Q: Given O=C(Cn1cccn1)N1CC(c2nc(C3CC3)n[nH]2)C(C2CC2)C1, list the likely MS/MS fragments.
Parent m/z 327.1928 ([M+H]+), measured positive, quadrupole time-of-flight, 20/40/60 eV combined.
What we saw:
81.045 16 C4H5N2+
109.040 4 C5H5N2O+
110.072 5 C5H8N3+
110.097 2 C7H12N+
122.097 3 C8H12N+
136.088 4 C7H10N3+
148.088 4 C8H10N3+
160.088 2 C9H10N3+
190.135 19 C11H16N3+
202.134 4 C12H16N3+
219.161 29 C12H19N4+
231.161 5 C13H19N4+
259.157 7 C14H19N4O+
327.194 100 C17H23N6O+
CCS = 174.8
